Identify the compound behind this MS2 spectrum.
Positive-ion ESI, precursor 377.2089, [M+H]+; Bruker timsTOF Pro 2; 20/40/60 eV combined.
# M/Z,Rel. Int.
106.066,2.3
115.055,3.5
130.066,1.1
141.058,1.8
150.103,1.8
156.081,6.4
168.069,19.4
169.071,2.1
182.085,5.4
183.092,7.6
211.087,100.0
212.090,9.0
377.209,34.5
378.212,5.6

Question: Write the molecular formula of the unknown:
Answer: C21H24N6O
Question: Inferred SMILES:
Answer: CN(c1ccccc1)c1ccc(C(=O)N2CC(N)C(c3nccn3C)C2)cn1
